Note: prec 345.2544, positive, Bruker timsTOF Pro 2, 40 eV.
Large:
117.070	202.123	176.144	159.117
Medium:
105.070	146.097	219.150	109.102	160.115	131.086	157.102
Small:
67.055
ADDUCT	[M+H]+
PRECURSOR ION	C21H33N2O2+
FORMULA	C21H32N2O2
SMILES	CCC1(O)CCC(NC(=O)N2CCc3ccccc3C(C)(C)C2)CC1
